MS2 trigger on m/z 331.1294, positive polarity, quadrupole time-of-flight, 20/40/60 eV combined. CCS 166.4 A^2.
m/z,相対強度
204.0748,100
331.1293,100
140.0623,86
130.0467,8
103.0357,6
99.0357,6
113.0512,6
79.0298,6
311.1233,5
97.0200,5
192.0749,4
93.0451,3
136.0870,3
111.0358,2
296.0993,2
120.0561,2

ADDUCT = [M+H]+
NEUTRAL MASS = 330.1216
FORMULA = C13H14F4N6
RDBE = 8
SMILES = CN(Cc1nnc2n1CC(C(F)(F)F)CC2)c1nccnc1F
